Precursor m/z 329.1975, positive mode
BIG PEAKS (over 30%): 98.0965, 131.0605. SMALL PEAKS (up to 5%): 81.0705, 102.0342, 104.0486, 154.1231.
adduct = [M+H]+
candidate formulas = C18H24N4O2 (+0.9 ppm), C16H29N2O3P (-4.1 ppm), C17H29ClN2O2 (-4.7 ppm), C13H30FN2O4P (-7.6 ppm), C18H29FO2S (+9.1 ppm); 30 CHNOPSFCl formulas within 10 ppm
formula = C18H24N4O2
fragments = 131.0605 C8H7N2+, 98.0965 C6H12N+, 81.0705 C6H9+
smiles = CCNC(=O)C1(NC(=O)CNc2ccc(C#N)cc2)CCCCC1
instrument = Bruker timsTOF Pro 2
collision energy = 40 eV
ccs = 183.5
